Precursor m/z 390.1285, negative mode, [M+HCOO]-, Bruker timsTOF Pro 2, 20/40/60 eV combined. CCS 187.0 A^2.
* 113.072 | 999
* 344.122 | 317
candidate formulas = C15H18F3N3O3 (+0.8 ppm), C20H21ClFNO (+2.1 ppm), C8H15F4N9O2 (+5.3 ppm), C12H19N5O7 (+5.4 ppm), C11H23NO11 (+9.2 ppm); 67 CHNOPSFCl formulas within 10 ppm
formula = C15H18F3N3O3
neutral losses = CH2O2 (formic acid from the adduct) to 344.122
groups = amide; urea; benzene ring; pyrrolidine; trifluoromethyl
smiles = NC(=O)C1CCN(C(=O)NCCc2ccc(OC(F)(F)F)cc2)C1
